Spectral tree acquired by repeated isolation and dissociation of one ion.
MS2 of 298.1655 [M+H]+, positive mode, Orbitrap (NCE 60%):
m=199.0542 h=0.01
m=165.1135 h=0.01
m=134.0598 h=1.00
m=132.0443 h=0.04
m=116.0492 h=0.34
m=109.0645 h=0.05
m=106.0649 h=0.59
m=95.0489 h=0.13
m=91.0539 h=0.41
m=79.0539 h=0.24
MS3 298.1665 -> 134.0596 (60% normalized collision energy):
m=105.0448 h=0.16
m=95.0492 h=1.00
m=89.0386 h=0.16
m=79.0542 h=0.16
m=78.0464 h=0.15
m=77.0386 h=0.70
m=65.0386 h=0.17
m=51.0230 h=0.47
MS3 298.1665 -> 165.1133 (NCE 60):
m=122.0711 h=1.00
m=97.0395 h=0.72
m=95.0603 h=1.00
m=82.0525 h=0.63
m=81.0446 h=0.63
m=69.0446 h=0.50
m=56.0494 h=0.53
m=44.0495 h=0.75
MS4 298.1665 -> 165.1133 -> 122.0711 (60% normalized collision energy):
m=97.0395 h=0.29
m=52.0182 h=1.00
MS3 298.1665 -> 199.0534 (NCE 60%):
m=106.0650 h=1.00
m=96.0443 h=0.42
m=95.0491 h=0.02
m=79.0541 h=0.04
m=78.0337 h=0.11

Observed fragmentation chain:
C16H20N5O+ -(C8H12N4)-> C8H8NO+
C16H20N5O+ -(C8H7NO)-> C8H13N4+ -(C2H5N)-> C6H8N3+
- Candidate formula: C16H19N5O
- Suggested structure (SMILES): CNc1ccccc1C(=O)N1CCN(c2cnccn2)CC1
